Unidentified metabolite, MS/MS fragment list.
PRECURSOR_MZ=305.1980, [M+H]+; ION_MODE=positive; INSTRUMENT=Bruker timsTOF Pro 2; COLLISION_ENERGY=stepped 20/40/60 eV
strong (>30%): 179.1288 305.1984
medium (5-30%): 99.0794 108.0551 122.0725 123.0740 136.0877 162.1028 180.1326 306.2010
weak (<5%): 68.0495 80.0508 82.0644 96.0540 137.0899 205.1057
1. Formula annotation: C16H24N4O2
2. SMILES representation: CC1OCCCC1C(=O)N1CCCN(c2cccnn2)CC1
